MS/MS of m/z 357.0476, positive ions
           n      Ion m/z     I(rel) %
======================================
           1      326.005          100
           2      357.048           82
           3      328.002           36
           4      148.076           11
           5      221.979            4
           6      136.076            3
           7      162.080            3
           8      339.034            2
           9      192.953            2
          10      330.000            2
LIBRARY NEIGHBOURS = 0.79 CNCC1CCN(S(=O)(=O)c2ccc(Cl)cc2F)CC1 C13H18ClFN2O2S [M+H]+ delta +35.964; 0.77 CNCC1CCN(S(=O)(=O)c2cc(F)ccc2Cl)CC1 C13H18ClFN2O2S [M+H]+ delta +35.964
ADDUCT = [M+H]+
FORMULA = C15H14ClFN2O3S
NEUTRAL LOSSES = CH5N (methylamine) to 326.005
SMILES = O=C(NC)c1cccc(CNS(=O)(=O)c2cccc(Cl)c2F)c1
INSTRUMENT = Bruker timsTOF Pro 2
COLLISION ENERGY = 20 eV
CCS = 177.1
